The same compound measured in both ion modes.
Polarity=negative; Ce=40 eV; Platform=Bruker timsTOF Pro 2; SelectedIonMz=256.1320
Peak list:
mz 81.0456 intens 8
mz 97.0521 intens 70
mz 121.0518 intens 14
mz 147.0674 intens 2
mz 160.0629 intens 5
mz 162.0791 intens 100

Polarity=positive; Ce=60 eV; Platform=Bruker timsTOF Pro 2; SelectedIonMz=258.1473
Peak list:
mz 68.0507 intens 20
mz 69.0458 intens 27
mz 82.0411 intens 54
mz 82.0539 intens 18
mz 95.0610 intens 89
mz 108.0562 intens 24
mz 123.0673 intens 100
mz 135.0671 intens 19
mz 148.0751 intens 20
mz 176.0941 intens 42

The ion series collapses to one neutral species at 257.1393 from 256.1320 as [M-H]-, 257.1400 from 258.1473 as [M+H]+.
Chemical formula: C12H15N7. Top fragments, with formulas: from the [M+H]+ precursor, 176.0941 C8H10N5+; 148.0751 C7H8N4+; 108.0562 C5H6N3+; 95.0610 C5H7N2+; 69.0458 C3H5N2+. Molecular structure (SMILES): c1(C)nc2nc(C)cc(NCCc3cc[nH]n3)n2n1.
